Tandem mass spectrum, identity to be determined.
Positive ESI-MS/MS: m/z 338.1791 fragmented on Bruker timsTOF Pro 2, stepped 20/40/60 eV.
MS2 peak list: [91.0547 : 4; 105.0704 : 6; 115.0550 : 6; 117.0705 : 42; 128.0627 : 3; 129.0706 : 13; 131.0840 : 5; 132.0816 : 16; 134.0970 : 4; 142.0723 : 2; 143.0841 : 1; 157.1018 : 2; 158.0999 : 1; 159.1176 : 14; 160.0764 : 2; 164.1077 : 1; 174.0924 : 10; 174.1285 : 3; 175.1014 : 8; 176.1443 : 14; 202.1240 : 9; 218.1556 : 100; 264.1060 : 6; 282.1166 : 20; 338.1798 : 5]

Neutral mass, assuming [M+H]+: 338.1791 - 1.0073 = 337.1718 Da.
Accurate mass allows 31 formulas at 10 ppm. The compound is C18H27NO3S (+2.0 ppm, 6 rings plus double bonds).
Candidate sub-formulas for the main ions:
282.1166 C14H20NO3S+, loss of butene (C4H8)
218.1556 C14H20NO+, loss of C4H8O2S
202.1240 C13H16NO+, loss of C5H12O2S
176.1443 C12H18N+, loss of C6H10O3S
174.0924 C11H12NO+, loss of C7H16O2S
159.1176 C12H15+, loss of C6H13NO3S
132.0816 C9H10N+, loss of C9H18O3S
129.0706 C10H9+, loss of C8H19NO3S
117.0705 C9H9+, loss of C9H19NO3S
Annotation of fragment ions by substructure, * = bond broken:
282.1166 *S(=O)(=O)CC(=O)N1CCc2ccccc2C1CCC
218.1556 *CC(=O)N1CCc2ccccc2C1CCC
202.1240 *C(=O)N1CCc2ccccc2C1CCC
176.1443 *N1CCc2ccccc2C1CCC
The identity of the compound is C1Cc2ccccc2C(CCC)N1C(=O)CS(=O)(=O)C(C)(C)C, formula C18H27NO3S.
